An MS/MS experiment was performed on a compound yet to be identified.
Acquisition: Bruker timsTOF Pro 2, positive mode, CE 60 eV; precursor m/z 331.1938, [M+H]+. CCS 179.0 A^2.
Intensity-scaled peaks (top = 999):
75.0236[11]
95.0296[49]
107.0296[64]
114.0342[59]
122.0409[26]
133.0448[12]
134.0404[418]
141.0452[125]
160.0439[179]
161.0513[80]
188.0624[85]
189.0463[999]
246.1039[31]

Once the [M+H]+ adduct is accounted for, M = 331.1938 - 1.0073 = 330.1865 Da.
Against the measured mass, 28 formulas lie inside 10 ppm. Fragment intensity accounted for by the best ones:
C18H23FN4O +2.8 ppm, 99%
C8H21F3N10O +4.0 ppm, 53%
C10H27FN6O3S +4.8 ppm, 52%
C21H22N4 +6.3 ppm, 61%
C11H20F2N10 +7.5 ppm, 84%
Selected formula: C18H23FN4O (error +2.8 ppm, RDBE 9).
Identify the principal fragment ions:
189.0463 C10H6FN2O+, loss of C8H18N2
188.0624 C10H7FN3+, loss of C8H17NO
161.0513 C9H6FN2+, loss of C9H18N2O
160.0439 C9H5FN2+, loss of C9H19N2O
141.0452 C9H5N2+, loss of C9H19FN2O
Fragment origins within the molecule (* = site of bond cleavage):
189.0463 *C(=O)c1ccn(-c2ccccc2F)n1
161.0513 *c1ccn(-c2ccccc2F)n1
160.0439 *c1ccn(-c2ccccc2F)n1
141.0452 *c1ccn(-c2ccccc2*)n1
Pretty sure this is CC(C)C1CN(C(=O)c2ccn(-c3ccccc3F)n2)CCN1C - formula checks out as C18H23FN4O.
